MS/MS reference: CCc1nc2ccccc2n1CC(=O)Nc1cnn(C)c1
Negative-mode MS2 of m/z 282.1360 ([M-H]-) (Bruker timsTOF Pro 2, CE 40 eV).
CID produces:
strong (>30%): 143.0618 [C9H7N2-] 144.0687 [C9H8N2-] 145.0767 [C9H9N2-]
medium (5-30%): 130.0511 131.0598 [C8H7N2-] 157.0767 [C10H9N2-] 159.0926 [C10H11N2-]
weak (<5%): 158.0698
CCS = 172.5
